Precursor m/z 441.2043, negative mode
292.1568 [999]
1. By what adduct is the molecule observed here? [M-H]-
2. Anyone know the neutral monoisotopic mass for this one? 442.2117
3. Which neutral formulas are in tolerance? C25H26N6O2 (-0.3 ppm), C14H31FN8O5S (-1.4 ppm), C12H28ClF5N10 (+2.0 ppm), C22H32F2N2O3S (+3.2 ppm), C24H39ClOS2 (-3.4 ppm); 72 CHNOPSFCl formulas within 5 ppm
4. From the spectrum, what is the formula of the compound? C25H26N6O2
5. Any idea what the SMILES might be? COc1ccc(NC(=O)N2CCC3(C2)Nc2cccnc2N=C3NCc2ccccc2)cc1
6. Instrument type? Orbitrap ID-X
7. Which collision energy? 20% (normalized)
